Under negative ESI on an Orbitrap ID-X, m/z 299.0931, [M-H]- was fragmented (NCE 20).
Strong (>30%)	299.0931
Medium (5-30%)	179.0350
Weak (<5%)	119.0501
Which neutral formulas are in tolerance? C18H20S2 (-0.9 ppm), C8H18FN4O5P (+1.6 ppm), C17H16O5 (+2.0 ppm); 21 CHNOPSFCl formulas within 5 ppm. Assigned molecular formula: C17H16O5. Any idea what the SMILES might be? Cc1c(O)c(C)c2c(c1O)C(=O)CC(c1ccc(O)cc1)O2. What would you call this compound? Farrerol. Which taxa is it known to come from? Rhododendron dauricum, Rhododendron farrerae, among others.
